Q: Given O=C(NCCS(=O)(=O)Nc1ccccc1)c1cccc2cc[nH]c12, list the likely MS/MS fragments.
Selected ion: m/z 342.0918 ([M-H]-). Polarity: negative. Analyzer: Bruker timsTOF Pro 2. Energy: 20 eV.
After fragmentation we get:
182.028;100
342.092;89
159.057;58
92.051;14
156.013;10
201.066;3
141.046;2
